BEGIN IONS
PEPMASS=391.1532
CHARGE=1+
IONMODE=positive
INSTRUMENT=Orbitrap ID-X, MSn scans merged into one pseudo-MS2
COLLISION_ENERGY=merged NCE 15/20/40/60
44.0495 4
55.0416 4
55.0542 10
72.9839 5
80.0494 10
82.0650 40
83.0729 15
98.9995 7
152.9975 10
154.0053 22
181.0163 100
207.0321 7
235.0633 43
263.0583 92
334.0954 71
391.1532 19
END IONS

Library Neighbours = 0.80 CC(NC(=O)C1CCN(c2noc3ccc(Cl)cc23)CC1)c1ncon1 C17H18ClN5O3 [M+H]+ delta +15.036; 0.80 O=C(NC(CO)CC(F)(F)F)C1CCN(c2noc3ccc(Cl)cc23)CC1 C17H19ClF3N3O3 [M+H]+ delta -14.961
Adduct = [M+H]+
Neutral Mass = 390.1459
Formula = C19H23ClN4O3
Fragments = 334.0954 C16H17ClN3O3+; 263.0583 C13H12ClN2O2+; 235.0633 C12H12ClN2O+; 181.0163 C8H6ClN2O+; 82.0650 C5H8N+
Rdbe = 10
Smiles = CN(CC(=O)NC1CC1)C(=O)C1CCN(c2noc3ccc(Cl)cc23)CC1
